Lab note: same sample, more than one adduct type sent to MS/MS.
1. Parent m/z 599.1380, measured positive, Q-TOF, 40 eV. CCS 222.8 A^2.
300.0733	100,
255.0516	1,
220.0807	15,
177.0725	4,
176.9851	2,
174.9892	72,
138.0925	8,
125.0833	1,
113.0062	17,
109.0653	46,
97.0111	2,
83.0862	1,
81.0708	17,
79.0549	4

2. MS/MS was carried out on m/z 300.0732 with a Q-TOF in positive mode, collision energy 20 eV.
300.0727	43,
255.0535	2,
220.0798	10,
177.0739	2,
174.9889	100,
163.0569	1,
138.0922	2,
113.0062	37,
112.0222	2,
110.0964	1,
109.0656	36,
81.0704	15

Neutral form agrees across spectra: 299.0654 from 599.1380 as [2M+H]+; 299.0659 from 300.0732 as [M+H]+.
- Which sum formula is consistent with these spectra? C13H17NO3S2
- Note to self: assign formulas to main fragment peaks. from the [2M+H]+ precursor, 300.0733 C13H18NO3S2+; 174.9892 C6H7O2S2+; 138.0925 C8H12NO+; 109.0653 C7H9O+; 81.0708 C6H9+
- Molecule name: (1R,2S)-N-[(5-methanesulfonylthiophen-2-yl)methyl]-[1,1'-bi(cyclopropane)]-2-carboxamide
- Structure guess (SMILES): CS(=O)(=O)c1ccc(CNC(=O)C2CC2C2CC2)s1
